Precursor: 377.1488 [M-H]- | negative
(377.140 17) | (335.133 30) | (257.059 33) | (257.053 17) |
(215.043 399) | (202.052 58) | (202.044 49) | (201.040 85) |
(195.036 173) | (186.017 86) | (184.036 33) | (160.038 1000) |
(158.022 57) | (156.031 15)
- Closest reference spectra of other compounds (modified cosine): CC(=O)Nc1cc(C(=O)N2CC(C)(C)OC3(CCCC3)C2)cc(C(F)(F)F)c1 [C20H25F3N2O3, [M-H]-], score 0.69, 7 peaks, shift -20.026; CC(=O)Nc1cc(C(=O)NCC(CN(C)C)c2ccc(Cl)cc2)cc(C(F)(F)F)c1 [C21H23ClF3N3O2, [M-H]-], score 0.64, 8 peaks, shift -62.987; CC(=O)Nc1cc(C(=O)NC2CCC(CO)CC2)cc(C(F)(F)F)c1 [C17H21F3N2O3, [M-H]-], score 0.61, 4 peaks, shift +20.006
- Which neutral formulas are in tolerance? C20H21F3N2O2 (+1.5 ppm), C10H22F4N8OS (-3.3 ppm), C22H22N2O4 (-5.0 ppm), C18H23FN4O2S (+9.3 ppm), C20H27O5P (-9.3 ppm); 101 CHNOPSFCl formulas within 10 ppm
- Chemical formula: C20H21F3N2O2
- What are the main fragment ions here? 215.043 C9H6F3N2O-; 186.017 C8H3F3NO-; 184.036 C9H5F3N-; 160.038 C7H5F3N-; 158.022 C7H3F3N-
- Structure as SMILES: CC(=O)Nc1cc(C(=O)NCC(C)(C)c2ccccc2)cc(C(F)(F)F)c1
- Which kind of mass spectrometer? Bruker timsTOF Pro 2
- Energy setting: 60 eV
- Collision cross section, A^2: 189.3
